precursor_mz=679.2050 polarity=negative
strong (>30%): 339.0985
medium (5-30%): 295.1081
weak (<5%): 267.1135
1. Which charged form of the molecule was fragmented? [2M-H]-
2. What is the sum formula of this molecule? C18H16N2O5
3. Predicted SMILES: O=C1COc2ccc(C(=O)NCCc3cccc(C(=O)O)c3)cc2N1
4. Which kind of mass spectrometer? Bruker timsTOF Pro 2
5. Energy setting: 40 eV
6. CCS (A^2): 243.4
